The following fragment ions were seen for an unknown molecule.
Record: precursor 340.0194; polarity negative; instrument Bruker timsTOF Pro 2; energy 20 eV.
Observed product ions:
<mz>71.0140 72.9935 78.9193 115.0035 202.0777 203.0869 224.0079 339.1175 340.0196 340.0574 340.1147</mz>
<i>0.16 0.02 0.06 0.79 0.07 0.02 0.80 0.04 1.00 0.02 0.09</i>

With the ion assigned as [M-H]-, the free molecule has mass 340.0194 + 1.0073 = 341.0267.
Elemental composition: C14H16BrNO4, +1.2 ppm, RDBE 7.
Explained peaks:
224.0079 C10H11BrN-, loss of C4H4O4
115.0035 C4H3O4-, loss of C10H12BrN
78.9193 Br-, loss of C14H15NO4; bromide
71.0140 C3H3O2-, loss of C11H12BrNO2
These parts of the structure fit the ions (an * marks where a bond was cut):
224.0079 *N1CC(C)(C)c2cc(Br)ccc21
115.0035 *C(=O)COCC(=O)O
Taken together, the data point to CC1(C)CN(C(=O)COCC(=O)O)c2ccc(Br)cc21 (C14H16BrNO4).
